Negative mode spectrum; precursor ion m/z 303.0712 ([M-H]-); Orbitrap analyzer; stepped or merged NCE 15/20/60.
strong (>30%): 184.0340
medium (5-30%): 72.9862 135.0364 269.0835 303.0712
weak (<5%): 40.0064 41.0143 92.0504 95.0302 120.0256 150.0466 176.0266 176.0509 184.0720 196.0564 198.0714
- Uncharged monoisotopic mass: 304.0794
- What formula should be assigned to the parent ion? C14H12FN4OS-
- Identify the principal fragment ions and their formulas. 184.0340 C7H7FN3S-; 92.0504 C6H6N-; 72.9862 CHN2S-
- Fragment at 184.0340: C7H7FN3S-
- What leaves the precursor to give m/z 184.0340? C7H5NO
- Formula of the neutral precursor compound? C14H13FN4OS
- Note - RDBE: 10
- What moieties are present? aniline nitrogen; urea; benzene ring; aryl fluoride
- Propose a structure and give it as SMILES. O=C(NNC(=S)Nc1ccc(F)cc1)Nc1ccccc1
